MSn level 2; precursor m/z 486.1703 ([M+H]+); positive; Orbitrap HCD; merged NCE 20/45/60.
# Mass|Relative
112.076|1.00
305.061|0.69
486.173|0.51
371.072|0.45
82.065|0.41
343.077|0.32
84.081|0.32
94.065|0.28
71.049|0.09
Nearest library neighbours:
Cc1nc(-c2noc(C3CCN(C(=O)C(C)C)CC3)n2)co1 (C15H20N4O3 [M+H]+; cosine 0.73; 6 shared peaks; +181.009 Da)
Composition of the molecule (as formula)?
C24H25ClFN5O3
Q: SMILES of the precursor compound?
CN(C)CC=CC(=O)Nc1cc2c(Nc3ccc(F)c(Cl)c3)ncnc2cc1OC1CCOC1
Library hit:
Afatinib
